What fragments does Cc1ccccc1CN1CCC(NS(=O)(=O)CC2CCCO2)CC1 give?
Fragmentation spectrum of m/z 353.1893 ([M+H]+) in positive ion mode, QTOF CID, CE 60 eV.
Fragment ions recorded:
m/z	intensidade
77.0394	0.14
79.0551	0.13
103.0550	0.16
105.0706	1.00
CCS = 182.2
